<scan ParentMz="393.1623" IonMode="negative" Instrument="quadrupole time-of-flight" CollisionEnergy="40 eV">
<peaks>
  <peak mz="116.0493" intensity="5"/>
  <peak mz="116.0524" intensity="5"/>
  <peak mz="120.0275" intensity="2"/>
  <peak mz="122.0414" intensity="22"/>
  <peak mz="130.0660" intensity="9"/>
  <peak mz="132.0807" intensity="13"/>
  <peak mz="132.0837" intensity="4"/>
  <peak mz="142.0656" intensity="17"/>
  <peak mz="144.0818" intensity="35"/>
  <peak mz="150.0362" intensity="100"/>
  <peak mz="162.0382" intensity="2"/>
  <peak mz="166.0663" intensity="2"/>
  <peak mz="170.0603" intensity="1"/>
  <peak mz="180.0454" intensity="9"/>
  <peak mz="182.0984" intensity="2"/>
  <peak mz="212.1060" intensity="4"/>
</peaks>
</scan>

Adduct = [M-H]-
Neutral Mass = 394.1693
Precursor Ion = C23H22FN2O3-
Fragments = 150.0362 C8H5FNO-, 144.0818 C10H10N-, 142.0656 C10H8N-, 132.0807 C9H10N-, 122.0414 C7H5FN-
Formula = C23H23FN2O3
Rdbe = 13
Groups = amide; alcohol; aniline nitrogen; benzene ring; furan; aryl fluoride
Smiles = CC1Cc2ccccc2N1Cc1ccoc1C(=O)NCc1ccc(F)c(CO)c1
